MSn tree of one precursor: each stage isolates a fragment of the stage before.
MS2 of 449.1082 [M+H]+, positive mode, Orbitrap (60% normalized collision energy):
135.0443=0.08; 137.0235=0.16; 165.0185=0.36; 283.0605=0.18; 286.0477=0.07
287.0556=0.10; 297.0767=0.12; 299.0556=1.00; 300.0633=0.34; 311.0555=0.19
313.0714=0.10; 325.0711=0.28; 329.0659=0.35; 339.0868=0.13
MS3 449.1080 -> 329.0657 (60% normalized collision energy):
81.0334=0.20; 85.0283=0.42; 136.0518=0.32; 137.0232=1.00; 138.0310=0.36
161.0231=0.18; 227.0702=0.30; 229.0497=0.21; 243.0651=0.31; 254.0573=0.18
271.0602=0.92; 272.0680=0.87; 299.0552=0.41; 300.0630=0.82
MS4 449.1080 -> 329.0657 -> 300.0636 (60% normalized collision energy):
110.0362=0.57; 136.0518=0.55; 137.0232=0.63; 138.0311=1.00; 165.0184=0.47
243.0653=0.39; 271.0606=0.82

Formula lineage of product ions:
C21H21O11+ -(C4H8O4)-> C17H13O7+ -(CHO)-> C16H12O6+
Q: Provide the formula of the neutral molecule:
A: C21H20O11
Q: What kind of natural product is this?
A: Shikimates and Phenylpropanoids; Flavonoids
Q: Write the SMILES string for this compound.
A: O=c1cc(-c2ccc(O)c(O)c2)oc2c(C3OC(CO)C(O)C(O)C3O)c(O)cc(O)c12
Q: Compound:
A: Orientin
